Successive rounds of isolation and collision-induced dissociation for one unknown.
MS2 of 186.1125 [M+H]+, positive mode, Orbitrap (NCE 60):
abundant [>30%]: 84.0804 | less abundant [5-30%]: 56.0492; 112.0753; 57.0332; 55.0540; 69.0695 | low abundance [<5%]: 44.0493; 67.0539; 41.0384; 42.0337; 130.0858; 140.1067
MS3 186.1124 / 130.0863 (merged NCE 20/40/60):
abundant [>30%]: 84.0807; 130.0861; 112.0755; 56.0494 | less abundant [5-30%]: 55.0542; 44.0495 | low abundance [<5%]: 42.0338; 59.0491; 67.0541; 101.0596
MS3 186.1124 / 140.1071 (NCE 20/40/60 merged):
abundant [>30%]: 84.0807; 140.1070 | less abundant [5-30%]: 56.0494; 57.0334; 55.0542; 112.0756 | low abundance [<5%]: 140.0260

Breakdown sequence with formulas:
C9H16NO3+, minus C3H4O gives C6H12NO2+
C9H16NO3+, minus CH2O2 gives C8H14NO+
Formula: C9H15NO3
Smiles: CCC(=O)N1CCCC(C(=O)O)C1
